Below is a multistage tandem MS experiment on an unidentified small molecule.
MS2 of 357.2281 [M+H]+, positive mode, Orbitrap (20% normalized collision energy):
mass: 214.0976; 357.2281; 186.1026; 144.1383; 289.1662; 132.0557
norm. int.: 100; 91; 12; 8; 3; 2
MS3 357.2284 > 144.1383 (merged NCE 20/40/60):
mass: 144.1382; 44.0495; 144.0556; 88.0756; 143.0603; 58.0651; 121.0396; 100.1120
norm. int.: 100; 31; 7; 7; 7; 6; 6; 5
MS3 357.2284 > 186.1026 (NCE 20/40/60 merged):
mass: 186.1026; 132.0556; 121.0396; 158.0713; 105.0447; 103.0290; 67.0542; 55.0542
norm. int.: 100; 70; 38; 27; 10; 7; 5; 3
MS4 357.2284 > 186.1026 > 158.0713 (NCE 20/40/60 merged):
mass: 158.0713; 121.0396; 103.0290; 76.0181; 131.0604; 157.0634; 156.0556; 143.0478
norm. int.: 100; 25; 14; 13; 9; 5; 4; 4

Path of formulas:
C20H29N4O2+ -(C12H11N3O)-> C8H18NO+
C20H29N4O2+ -(C9H17NO2)-> C11H12N3+ -(C2H4)-> C9H8N3+
{"formula": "C20H28N4O2", "smiles": "CC(C)C1CN(C(=O)C2CCN(c3ccc(C#N)cn3)CC2)CCCO1"}
